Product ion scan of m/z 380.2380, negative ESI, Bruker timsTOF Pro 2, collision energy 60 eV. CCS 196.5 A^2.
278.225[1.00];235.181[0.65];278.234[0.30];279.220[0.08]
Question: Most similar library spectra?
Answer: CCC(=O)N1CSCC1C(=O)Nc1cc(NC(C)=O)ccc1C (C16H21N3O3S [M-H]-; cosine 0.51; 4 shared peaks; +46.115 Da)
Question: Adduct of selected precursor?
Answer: [M-H]-
Question: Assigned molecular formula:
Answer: C20H35N3O2S
Question: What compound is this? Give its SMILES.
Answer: CC(=O)NC1(C(=O)NCC2(N3CCSCC3)CCCCC2)CCCCC1
Question: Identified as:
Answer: 1-acetamido-N-{[1-(thiomorpholin-4-yl)cyclohexyl]methyl}cyclohexane-1-carboxamide
